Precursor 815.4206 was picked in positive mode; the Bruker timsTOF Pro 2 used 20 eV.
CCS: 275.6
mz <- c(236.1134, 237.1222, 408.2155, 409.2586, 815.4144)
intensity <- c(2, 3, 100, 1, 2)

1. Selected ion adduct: [2M+H]+
2. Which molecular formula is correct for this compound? C21H25N7O2
3. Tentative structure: Cc1nn(-c2ccccc2)c(C)c1C1COCCN1C(=O)c1nc2n(n1)CCCN2
